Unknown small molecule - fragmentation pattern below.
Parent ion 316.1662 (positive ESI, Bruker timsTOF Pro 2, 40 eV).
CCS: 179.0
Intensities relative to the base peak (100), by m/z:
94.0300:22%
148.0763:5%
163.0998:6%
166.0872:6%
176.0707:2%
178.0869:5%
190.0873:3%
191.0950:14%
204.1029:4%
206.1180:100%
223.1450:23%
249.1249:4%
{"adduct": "[M+H]+", "formula": "C17H21N3O3", "smiles": "COc1cc(OC)cc(N2CCC(NC(=O)c3ccc[nH]3)C2)c1"}
